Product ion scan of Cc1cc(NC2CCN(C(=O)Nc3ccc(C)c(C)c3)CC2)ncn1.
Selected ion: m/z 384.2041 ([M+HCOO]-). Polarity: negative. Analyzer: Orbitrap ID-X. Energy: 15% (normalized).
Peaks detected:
Product m/z | Height
:-: | :-:
44.998 | 49
191.129 | 85
338.198 | 100
